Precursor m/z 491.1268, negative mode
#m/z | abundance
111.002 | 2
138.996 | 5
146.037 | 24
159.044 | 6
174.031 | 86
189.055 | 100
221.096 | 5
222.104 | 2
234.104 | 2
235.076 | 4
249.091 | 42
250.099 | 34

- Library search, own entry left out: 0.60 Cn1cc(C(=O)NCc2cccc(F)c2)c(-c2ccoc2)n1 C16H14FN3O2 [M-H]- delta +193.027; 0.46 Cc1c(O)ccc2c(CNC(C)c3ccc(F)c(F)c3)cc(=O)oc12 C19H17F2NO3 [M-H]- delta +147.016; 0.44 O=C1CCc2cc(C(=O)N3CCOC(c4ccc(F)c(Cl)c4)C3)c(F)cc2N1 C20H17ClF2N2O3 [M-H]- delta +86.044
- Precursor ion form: [M-H]-
- Possible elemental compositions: C27H22F6S (-1.1 ppm), C26H21FN2O7 (+1.6 ppm), C13H28F3N2O12P (+1.8 ppm), C26H24N2O6S (-2.9 ppm); 224 CHNOPSFCl formulas within 5 ppm
- Best-fit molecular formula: C26H24N2O6S
- Give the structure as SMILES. c1cc(C)ccc1C1C(=C(O)c2ccc(OC)c(C)c2)C(=O)C(=O)N1c1nc(C)c(C(=O)OC)s1
- Instrument: Orbitrap ID-X
- Collision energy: NCE 60%
